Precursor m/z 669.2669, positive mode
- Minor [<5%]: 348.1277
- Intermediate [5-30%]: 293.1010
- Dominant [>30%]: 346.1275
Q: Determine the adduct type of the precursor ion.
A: [2M+Na]+
Q: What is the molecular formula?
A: C17H17N5O2
Q: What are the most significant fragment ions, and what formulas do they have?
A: 346.1275 C17H17N5NaO2+, 293.1010 C14H14N4NaO2+
Q: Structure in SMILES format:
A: Cc1cc(NC(=O)Cc2ccc3c(c2)NC(=O)C3)n(CCC#N)n1
Q: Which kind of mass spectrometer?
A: Bruker timsTOF Pro 2
Q: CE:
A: 20/40/60 eV combined
Q: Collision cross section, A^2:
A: 244.6
